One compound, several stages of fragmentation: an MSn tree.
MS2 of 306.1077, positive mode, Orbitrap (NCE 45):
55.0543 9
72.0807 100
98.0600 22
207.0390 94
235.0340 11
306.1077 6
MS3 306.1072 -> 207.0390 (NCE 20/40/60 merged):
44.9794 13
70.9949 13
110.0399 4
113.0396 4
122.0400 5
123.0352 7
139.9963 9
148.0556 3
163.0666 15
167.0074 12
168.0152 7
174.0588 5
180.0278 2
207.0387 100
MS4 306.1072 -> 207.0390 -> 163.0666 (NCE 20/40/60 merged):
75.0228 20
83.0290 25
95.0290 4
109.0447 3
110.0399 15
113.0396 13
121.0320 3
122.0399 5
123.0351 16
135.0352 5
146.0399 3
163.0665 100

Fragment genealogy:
C15H17FN3OS+ -(C5H9NO)-> C10H8FN2S+ -(CS)-> C9H8FN2+
What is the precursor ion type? [M+H]+. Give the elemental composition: C15H16FN3OS. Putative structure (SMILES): O=C(Cc1csc(Nc2ccc(F)cc2)n1)N1CCCC1.
